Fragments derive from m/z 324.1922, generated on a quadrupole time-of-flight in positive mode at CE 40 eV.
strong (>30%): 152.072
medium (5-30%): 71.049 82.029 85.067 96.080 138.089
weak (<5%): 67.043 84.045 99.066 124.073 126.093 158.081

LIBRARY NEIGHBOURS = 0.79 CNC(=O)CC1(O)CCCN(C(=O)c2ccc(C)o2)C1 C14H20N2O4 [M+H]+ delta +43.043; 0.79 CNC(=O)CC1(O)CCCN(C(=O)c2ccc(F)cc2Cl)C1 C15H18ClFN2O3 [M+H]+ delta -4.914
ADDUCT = [M+H]+
FORMULA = C16H25N3O4
FRAGMENTS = 152.072 C8H10NO2+, 126.093 C7H12NO+, 96.080 C6H10N+, 85.067 C5H9O+, 84.045 C4H6NO+, 82.029 C4H4NO+, 71.049 C4H7O+, 67.043 C4H5N+
RDBE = 6
SMILES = OC1(CC(=O)NC)CCCN(C(=O)c2c(C)noc2C(C)C)C1
NAME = 2-{3-hydroxy-1-[3-methyl-5-(propan-2-yl)-1,2-oxazole-4-carbonyl]piperidin-3-yl}-N-methylacetamide
